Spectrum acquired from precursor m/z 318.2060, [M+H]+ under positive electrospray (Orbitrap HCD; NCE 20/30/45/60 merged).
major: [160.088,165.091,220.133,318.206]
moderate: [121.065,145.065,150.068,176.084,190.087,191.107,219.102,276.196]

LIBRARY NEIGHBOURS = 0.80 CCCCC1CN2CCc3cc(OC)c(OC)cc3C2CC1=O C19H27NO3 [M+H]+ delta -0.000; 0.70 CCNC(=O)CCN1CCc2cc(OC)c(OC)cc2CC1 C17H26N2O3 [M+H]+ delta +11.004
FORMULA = C19H27NO3
FRAGMENTS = 276.196 C17H26NO2+, 220.133 C13H18NO2+, 191.107 C12H15O2+, 190.087 C11H12NO2+, 176.084 C11H12O2+, 165.091 C10H13O2+, 160.088 C11H12O+, 150.068 C9H10O2+
DIAGNOSTIC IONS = 121.065 = methoxybenzyl
CLASS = Organoheterocyclic compounds / Tetrahydroisoquinolines
GROUPS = ketone, methoxy, tertiary amine, benzene ring
SMILES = COc1cc2c(cc1OC)C1CC(=O)C(CC(C)C)CN1CC2
NAME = Tetrabenazine
